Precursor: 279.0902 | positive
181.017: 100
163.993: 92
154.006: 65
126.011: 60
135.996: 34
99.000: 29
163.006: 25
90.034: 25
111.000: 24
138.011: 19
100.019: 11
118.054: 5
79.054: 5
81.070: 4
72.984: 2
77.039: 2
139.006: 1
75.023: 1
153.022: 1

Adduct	[M+H]+
Formula	C14H15ClN2O2
Groups	alcohol; benzene ring; pyrimidine; aryl chloride
Smiles	O=c1c2ccc(Cl)cc2ncn1CC1(O)CCCC1
Instrument	Bruker timsTOF Pro 2
Collision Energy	60 eV
